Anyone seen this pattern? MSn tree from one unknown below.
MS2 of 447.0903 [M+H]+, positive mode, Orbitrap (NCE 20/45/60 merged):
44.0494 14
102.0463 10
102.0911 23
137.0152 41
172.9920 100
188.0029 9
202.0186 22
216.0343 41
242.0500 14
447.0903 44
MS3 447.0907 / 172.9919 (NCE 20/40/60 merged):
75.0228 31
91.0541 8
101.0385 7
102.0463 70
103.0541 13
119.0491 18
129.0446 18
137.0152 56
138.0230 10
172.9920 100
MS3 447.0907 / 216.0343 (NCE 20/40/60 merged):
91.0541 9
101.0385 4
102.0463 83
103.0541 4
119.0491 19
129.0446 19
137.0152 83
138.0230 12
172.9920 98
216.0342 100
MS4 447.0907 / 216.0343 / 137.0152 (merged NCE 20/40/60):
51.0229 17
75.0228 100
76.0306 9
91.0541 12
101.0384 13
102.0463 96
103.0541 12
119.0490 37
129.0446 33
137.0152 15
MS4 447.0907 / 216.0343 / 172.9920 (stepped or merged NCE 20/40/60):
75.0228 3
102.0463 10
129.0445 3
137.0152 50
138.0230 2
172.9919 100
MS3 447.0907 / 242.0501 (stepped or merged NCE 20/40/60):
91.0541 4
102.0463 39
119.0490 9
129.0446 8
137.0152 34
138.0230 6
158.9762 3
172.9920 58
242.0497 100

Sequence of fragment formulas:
C19H25Cl2N2O4S+, minus C11H18N2O4S gives C8H7Cl2+
C19H25Cl2N2O4S+, minus C9H13NO4S gives C10H12Cl2N+, minus C2H6ClN gives C8H6Cl+
C19H25Cl2N2O4S+, minus C9H13NO4S gives C10H12Cl2N+, minus C2H5N gives C8H7Cl2+
C19H25Cl2N2O4S+, minus C7H11NO4S gives C12H14Cl2N+
What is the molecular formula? C19H24Cl2N2O4S. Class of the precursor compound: Sulfanilides. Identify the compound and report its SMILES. CN(CCc1ccc(Cl)c(Cl)c1)CC(O)COc1ccc(NS(C)(=O)=O)cc1.
